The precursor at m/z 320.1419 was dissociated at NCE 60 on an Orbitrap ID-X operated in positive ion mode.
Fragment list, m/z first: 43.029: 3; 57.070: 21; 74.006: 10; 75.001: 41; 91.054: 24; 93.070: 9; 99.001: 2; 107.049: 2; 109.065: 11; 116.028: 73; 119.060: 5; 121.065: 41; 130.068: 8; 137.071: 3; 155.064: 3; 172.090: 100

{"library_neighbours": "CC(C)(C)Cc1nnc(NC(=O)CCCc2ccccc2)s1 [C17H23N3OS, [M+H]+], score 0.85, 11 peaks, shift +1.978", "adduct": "[M+H]+", "candidate_formulas": "C16H21N3O2S (-2.6 ppm), C8H23ClFN7OS (-3.5 ppm), C16H18FN3O3 (+4.4 ppm), C9H21N9S2 (-4.7 ppm); 23 CHNOPSFCl formulas within 5 ppm", "formula": "C16H21N3O2S", "precursor_ion": "C16H22N3O2S+", "fragments": "172.090 C7H14N3S+, 155.064 C7H11N2S+, 121.065 C8H9O+, 116.028 C3H6N3S+, 109.065 C7H9O+, 93.070 C7H9+, 91.054 C7H7+, 57.070 C4H9+", "smiles": "COc1ccccc1CC(=O)Nc1nnc(CC(C)(C)C)s1", "name": "N-[5-(2,2-dimethylpropyl)-1,3,4-thiadiazol-2-yl]-2-(2-methoxyphenyl)acetamide"}
